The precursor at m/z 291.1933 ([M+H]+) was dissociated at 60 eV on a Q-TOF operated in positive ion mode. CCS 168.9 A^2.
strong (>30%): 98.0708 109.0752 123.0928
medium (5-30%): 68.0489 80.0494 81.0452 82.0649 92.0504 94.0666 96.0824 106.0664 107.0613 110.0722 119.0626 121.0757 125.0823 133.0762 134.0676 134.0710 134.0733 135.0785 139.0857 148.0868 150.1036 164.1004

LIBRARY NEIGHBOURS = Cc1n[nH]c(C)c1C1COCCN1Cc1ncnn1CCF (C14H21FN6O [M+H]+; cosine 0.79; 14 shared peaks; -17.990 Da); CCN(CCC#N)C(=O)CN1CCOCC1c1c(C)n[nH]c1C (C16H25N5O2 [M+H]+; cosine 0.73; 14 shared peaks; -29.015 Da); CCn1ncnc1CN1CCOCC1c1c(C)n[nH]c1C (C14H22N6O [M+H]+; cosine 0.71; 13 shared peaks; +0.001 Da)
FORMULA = C14H22N6O
FRAGMENTS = 150.1036 C8H12N3+; 125.0823 C5H9N4+; 123.0928 C7H11N2+; 109.0752 C6H9N2+; 98.0708 C4H8N3+; 92.0504 C6H6N+; 82.0649 C5H8N+; 68.0489 C4H6N+
RDBE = 7
SMILES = [nH]1nc(C)c(C2COCCN2Cc2n[nH]c(CC)n2)c1C
